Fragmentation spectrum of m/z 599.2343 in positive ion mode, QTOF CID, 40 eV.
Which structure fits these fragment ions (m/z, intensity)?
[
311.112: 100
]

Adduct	[2M+Na]+
Formula	C14H16N4O3
Fragments	311.112 C14H16N4NaO3+
